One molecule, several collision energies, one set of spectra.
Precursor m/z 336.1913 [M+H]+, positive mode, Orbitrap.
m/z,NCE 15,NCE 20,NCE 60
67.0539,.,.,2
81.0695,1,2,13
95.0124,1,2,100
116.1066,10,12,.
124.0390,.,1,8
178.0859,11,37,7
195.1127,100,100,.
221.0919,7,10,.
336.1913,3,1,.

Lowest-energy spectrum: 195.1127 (C10H15N2O2+) on top. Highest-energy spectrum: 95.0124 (C5H3O2+) on top.
Question: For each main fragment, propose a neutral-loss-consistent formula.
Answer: 221.0919 C11H13N2O3+, 195.1127 C10H15N2O2+, 178.0859 C10H12NO2+, 116.1066 C6H14NO+, 95.0124 C5H3O2+, 81.0695 C6H9+
Question: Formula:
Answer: C17H25N3O4
Question: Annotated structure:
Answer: O=C(NC1CCC(O)CC1)NC1CCN(C(=O)c2ccco2)CC1
